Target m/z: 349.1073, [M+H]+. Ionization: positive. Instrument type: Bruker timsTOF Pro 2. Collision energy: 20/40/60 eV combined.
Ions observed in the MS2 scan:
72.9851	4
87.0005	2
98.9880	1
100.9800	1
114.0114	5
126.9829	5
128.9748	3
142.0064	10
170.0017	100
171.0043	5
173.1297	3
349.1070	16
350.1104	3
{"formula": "C16H17ClN4O3", "smiles": "COc1ncc(C(=O)N2CCC(c3nc(C4CC4)no3)C2)cc1Cl"}
